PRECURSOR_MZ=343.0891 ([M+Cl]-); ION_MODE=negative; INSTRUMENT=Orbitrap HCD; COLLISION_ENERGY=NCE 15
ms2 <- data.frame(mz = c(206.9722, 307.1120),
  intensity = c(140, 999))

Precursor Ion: C15H20ClN2O3S-
Formula: C15H20N2O3S
Rdbe: 7
Groups: amide; sulfonamide; benzene ring; pyrrolidine
Smiles: Cc1cccc(C2(C(=O)N3CCC(S(N)(=O)=O)C3)CC2)c1
